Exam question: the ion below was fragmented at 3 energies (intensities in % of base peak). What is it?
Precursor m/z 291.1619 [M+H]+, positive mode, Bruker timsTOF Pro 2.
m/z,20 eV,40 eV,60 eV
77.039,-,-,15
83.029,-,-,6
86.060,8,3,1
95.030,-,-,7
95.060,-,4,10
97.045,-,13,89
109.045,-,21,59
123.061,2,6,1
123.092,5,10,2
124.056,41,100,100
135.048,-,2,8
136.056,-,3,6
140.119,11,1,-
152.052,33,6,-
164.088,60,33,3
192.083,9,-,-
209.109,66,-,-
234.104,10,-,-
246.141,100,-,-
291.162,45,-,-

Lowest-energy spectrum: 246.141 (C14H17FN3+) on top. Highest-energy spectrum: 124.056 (C7H7FN+) on top.
1. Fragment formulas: 246.141 C14H17FN3+, 209.109 C11H14FN2O+, 164.088 C10H11FN+, 152.052 C8H7FNO+, 140.119 C7H14N3+, 124.056 C7H7FN+, 123.092 C7H11N2+, 109.045 C7H6F+
2. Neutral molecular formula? C15H19FN4O
3. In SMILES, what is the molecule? Cc1cnn(CC(C)NC(C(N)=O)c2ccc(F)cc2)c1
4. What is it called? 2-(4-fluorophenyl)-2-{[1-(4-methyl-1H-pyrazol-1-yl)propan-2-yl]amino}acetamide
